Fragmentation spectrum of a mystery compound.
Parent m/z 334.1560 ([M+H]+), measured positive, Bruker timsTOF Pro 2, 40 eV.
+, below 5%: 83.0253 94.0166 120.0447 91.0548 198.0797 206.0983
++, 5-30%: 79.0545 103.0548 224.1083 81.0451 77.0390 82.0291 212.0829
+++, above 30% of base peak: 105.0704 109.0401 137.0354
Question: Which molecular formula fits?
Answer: C20H19N3O2
Question: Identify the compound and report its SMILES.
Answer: COc1ccc(C(=O)N(CCc2ccccc2)c2ccccc2)nn1
